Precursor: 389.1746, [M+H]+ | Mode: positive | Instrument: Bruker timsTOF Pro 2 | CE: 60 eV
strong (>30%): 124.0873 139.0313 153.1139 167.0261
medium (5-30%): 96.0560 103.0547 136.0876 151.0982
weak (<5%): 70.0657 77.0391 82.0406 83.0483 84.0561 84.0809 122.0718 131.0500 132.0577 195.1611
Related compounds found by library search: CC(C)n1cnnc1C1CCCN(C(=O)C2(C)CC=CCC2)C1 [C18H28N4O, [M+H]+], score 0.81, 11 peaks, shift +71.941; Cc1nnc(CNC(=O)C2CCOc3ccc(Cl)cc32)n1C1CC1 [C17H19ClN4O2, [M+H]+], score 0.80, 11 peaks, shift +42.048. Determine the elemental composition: C20H25ClN4O2. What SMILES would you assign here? CC(C)n1cnnc1C1CCCN(C(=O)Cc2cc(Cl)cc3c2OCC3)C1.
